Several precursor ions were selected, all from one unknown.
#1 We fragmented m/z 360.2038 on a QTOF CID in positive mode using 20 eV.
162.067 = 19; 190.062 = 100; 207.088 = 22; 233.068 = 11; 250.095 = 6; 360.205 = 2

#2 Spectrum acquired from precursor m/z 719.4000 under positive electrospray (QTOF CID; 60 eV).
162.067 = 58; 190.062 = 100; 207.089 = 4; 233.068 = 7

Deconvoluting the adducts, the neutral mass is 359.1965 from 360.2038 as [M+H]+; 359.1964 from 719.4000 as [2M+H]+.
FORMULA	C18H25N5O3
FRAGMENTS	from the [M+H]+ precursor, 250.095 C10H12N5O3+; 233.068 C10H9N4O3+; 207.088 C9H11N4O2+; 190.062 C9H8N3O2+; 162.067 C8H8N3O+
SMILES	n1c(C)c(C)c(C#N)c(=O)n1CC(=O)NC(=O)NC1CCCC(C)C1C
